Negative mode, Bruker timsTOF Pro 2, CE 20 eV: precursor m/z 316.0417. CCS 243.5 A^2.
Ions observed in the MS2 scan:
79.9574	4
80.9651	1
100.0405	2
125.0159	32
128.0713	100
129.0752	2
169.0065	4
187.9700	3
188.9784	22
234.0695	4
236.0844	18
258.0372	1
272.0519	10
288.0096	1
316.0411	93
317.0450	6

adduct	[M-H]-
neutral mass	317.0489
precursor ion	C13H15ClNO4S-
fragments	272.0519 C12H15ClNO2S-; 188.9784 C7H6ClO2S-; 128.0713 C6H10NO2-; 125.0159 C7H6Cl-; 79.9574 O3S-
neutral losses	CO2 (carbon dioxide) to 272.0519
formula	C13H16ClNO4S
rdbe	6
groups	carboxylic acid; sulfonamide; benzene ring; aryl chloride
smiles	O=S(=O)(Cc1ccccc1Cl)N(CC(=O)O)C1CCC1
name	2-[N-cyclobutyl(2-chlorophenyl)methanesulfonamido]acetic acid
